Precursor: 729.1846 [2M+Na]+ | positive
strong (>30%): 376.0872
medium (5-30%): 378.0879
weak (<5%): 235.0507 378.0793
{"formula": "C14H19N5O2S2", "rdbe": "8", "instrument": "Bruker timsTOF Pro 2", "collision_energy": "40 eV", "ccs": "285.1"}
